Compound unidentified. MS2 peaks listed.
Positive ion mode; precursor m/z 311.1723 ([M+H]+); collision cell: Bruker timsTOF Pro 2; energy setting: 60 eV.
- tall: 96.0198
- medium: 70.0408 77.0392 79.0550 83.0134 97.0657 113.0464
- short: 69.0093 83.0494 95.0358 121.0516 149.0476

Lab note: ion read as [M+H]+, so M = 311.1723 - 1.0073 = 310.1650 Da.
There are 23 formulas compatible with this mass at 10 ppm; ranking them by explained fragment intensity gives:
C14H22N4O4 +3.0 ppm, 100%
C12H19FN8O -5.0 ppm, 100%
C13H25F2N2O2P +9.2 ppm, 100%
C14H22F4N2O -5.8 ppm, 92%
Parsimony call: C14H22N4O4 (+3.0 ppm, RDBE 6) beats C12H19FN8O, which covers the fragments equally but needs more heteroatom kinds.
MS2 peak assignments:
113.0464 C3H5N4O+, loss of C11H18O3
97.0657 C6H9O+, loss of C8H14N4O3
96.0198 C3H2N3O+, loss of C11H21NO3
77.0392 C6H5+, loss of C8H18N4O4
70.0408 C2H4N3+, loss of C12H19NO4
Substructures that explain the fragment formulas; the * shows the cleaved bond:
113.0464 *NC(=O)c1ncn(*)n1
97.0657 *CC1(*)CCCOC1
96.0198 *C(=O)c1ncn(*)n1
70.0408 *c1ncn(*)n1
Identified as CC(C)(C)n1cnc(C(=O)NC2(CC(=O)O)CCCOC2)n1 (molecular formula C14H22N4O4).
